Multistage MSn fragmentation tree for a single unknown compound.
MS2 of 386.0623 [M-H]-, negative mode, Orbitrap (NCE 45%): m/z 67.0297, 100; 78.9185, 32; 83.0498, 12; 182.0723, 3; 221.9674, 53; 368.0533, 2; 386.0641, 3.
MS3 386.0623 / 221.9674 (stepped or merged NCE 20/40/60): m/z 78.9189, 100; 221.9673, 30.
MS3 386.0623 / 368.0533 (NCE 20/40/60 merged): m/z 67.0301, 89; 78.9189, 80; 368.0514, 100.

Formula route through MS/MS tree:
C17H17BrN5O-, minus C9H12N2O gives C8H5BrN3-
C17H17BrN5O-, minus H2O gives C17H15BrN5-
1. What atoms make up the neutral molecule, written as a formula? C17H18BrN5O
2. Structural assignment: OC1CC(Cn2ccnc2)CC1Nc1nccc2c(Br)cncc12
